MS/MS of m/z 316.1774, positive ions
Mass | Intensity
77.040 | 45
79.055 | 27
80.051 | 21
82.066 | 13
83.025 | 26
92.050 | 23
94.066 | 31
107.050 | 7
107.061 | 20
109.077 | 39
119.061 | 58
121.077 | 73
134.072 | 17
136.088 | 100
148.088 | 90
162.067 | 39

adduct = [M+H]+
formula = C16H21N5O2
precursor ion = C16H22N5O2+
fragments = 148.088 C8H10N3+; 136.088 C7H10N3+; 121.077 C7H9N2+
smiles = Cc1noc(C2CC(O)C(CNc3ncnc4c3CCC4)C2)n1
instrument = Bruker timsTOF Pro 2
collision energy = 60 eV
ccs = 182.7
